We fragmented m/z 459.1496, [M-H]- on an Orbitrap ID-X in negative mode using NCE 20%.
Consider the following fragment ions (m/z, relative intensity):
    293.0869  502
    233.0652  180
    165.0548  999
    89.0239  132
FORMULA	C20H28O12
FRAGMENTS	293.0869 C11H17O9-, 233.0652 C9H13O7-, 165.0548 C9H9O3-
NP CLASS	Polyketides / Phloroglucinols
SMILES	COc1ccc(C(C)=O)c(OC2OC(COC3OCC(O)(CO)C3O)C(O)C(O)C2O)c1
NAME	Apiopaeonoside
